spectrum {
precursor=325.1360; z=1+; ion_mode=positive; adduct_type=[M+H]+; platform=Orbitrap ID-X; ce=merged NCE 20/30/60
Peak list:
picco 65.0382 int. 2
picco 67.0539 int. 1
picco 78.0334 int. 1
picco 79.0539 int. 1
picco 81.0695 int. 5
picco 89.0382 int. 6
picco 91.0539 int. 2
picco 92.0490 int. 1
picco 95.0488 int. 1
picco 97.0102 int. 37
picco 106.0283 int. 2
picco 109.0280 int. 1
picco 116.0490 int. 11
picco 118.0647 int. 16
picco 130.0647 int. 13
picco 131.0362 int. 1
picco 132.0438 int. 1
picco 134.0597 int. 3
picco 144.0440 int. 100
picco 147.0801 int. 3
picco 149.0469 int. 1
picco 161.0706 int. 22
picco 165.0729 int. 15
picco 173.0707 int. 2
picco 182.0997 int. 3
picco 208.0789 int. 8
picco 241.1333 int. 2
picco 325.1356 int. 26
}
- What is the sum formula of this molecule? C19H20N2OS
- Give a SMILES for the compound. O=C(NCC1(c2ccsc2)CCCC1)c1cc2ccccc2[nH]1
